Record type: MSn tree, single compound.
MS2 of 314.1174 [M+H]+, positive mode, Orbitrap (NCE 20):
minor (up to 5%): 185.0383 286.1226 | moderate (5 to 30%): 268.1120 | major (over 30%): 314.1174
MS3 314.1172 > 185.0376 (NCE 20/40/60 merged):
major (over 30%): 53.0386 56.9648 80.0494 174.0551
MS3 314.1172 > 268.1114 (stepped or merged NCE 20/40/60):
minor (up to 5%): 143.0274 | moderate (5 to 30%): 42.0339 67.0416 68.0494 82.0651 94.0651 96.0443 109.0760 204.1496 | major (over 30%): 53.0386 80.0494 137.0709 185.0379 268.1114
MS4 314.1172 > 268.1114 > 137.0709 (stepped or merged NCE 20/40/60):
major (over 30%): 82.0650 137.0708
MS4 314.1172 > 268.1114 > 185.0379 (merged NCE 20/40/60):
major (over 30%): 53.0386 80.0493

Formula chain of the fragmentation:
C13H20N3O4S+ -(C6H11NO2)-> C7H9N2O2S+
C13H20N3O4S+ -(CH2O2)-> C12H18N3O2S+ -(C5H9N)-> C7H9N2O2S+
- Composition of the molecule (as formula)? C13H19N3O4S
- Assigned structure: Cn1nc(C2CC2)cc1S(=O)(=O)N1CCCC1(C)C(=O)O
